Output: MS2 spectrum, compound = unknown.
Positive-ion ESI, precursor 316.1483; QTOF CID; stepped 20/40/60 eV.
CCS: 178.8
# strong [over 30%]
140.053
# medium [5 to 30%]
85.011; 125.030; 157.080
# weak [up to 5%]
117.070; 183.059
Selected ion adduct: [M+H]+. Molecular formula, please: C17H21N3OS. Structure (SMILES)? CCc1nc(C(C)NC(=O)NC2Cc3ccccc3C2)cs1.
